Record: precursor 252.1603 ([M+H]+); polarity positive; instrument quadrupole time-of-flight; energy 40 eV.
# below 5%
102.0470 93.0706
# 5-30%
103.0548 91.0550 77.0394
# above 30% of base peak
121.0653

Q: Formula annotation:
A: C14H21NO3
Q: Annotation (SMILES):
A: Cc1ccc(CNC2(CCO)CCOC2)cc1O
